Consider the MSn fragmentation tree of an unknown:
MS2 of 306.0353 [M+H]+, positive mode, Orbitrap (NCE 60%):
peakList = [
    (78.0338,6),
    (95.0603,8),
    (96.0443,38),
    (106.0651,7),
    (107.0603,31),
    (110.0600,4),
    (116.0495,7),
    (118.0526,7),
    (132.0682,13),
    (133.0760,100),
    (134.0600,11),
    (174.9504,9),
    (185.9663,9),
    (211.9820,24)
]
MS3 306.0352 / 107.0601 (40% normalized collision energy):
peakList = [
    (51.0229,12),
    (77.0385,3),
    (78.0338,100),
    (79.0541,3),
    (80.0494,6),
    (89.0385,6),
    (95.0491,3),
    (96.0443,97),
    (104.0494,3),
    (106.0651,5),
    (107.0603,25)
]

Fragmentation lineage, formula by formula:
C12H13BrN5+, minus C6H6BrN3 gives C6H7N2+
1. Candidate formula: C12H12BrN5
2. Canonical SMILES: Brc1cnc(NC2CN(c3ccccn3)C2)nc1
3. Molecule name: 5-bromo-n-[1-(pyridin-2-yl)azetidin-3-yl]pyrimidin-2-amine
